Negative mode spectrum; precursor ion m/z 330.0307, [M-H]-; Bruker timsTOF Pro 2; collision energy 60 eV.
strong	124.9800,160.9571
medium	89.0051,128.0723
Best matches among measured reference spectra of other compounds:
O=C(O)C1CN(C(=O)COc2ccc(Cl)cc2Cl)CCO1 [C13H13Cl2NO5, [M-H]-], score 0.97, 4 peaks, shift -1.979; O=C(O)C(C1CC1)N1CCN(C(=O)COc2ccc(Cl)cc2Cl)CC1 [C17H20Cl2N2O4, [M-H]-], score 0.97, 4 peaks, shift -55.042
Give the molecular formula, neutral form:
C14H15Cl2NO4
What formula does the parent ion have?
C14H14Cl2NO4-
What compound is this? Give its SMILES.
O=C(O)C1CCN(C(=O)COc2cc(Cl)cc(Cl)c2)CC1
Name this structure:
1-[2-(3,5-dichlorophenoxy)acetyl]piperidine-4-carboxylic acid
